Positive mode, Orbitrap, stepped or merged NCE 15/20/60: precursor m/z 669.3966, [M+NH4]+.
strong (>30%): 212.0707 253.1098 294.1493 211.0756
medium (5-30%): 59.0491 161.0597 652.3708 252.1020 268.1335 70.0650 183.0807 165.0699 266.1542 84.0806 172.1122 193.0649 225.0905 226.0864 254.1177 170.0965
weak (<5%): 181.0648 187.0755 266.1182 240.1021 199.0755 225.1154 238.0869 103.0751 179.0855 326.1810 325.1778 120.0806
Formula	C34H53NO11
Class	Phenanthrenes and derivatives
Name	Naloxegol
Smiles	c1cc(O)c2c3c1CC1N(CC=C)CCC34C(O2)C(OCCOCCOCCOCCOCCOCCOCCOC)CCC14O
